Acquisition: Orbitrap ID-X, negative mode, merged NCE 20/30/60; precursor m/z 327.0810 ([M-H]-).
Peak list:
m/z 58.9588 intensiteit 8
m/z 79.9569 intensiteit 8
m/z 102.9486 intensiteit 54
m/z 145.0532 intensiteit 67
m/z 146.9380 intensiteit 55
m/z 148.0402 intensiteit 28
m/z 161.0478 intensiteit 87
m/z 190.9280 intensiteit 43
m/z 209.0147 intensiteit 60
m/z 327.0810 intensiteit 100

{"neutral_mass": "328.0882", "formula": "C17H16N2O3S", "rdbe": "11", "groups": "lactam, aniline nitrogen, sulfonamide, benzene ring", "smiles": "O=C1CCc2cc(S(=O)(=O)N3CCc4ccccc43)ccc2N1"}
